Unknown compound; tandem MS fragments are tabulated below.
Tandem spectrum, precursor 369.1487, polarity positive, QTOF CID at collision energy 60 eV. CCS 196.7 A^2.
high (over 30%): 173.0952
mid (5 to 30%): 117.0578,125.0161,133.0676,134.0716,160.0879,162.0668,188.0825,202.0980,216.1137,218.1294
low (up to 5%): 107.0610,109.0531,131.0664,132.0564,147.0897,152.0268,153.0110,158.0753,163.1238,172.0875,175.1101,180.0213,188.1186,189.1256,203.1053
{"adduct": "[M+H]+", "formula": "C20H21ClN4O", "smiles": "Cn1nc(C(C)(C)C)c2cc(C(=O)N3Cc4cccc(Cl)c4C3)cnc21"}
